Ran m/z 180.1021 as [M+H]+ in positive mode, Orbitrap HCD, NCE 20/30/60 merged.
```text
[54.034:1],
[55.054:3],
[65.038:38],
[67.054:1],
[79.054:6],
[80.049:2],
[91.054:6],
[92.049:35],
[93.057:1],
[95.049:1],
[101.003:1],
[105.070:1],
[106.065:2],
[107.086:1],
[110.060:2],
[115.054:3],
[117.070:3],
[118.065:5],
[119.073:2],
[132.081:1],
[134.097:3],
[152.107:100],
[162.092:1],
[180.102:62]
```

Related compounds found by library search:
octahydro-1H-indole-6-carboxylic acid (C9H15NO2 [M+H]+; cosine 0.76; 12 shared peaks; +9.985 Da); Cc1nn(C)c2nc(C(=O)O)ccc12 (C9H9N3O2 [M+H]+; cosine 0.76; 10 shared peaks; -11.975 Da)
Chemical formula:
C10H13NO2
Elemental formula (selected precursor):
C10H14NO2+
Index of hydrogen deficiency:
5
Predicted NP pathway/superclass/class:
Alkaloids; Nicotinic acid alkaloids; Pyridine alkaloids
Enter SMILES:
CCCCc1ccc(C(=O)O)nc1
What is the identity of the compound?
fusaric acid
Predominant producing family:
Nectriaceae
